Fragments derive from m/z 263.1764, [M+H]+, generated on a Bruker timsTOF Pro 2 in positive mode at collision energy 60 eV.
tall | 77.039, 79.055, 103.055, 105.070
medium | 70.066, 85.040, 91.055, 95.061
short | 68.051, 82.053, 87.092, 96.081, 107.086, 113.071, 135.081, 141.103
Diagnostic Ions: 77.039 = phenyl; 70.066 = pyrrolinium (proline/pyrrolidine immonium)
Formula: C15H22N2O2
Rdbe: 6
Smiles: Cc1ccc(OCCC(=O)N2CCC(N)C2)c(C)c1
